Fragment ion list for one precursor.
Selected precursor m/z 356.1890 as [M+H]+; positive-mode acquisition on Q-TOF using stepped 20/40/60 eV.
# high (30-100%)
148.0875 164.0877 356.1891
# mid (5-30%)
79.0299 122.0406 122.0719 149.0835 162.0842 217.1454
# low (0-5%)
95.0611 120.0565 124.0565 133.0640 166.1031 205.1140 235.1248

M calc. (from [M+H]+): 356.1890 - 1.0073 = 355.1817 Da
Of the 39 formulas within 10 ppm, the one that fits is C19H22FN5O (+2.5 ppm, RDBE 11).
Product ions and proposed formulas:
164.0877 C10H11FN+, loss of C9H12N4O
122.0406 C7H5FN+, loss of C12H18N4O
Annotated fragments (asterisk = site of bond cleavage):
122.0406 *CN(*)c1ccccc1F
These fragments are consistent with 1-(2-fluorophenyl)-3-[4-(pyrazin-2-yl)piperazin-1-yl]piperidin-2-one, C19H22FN5O (O=C1C(N2CCN(c3cnccn3)CC2)CCCN1c1ccccc1F).
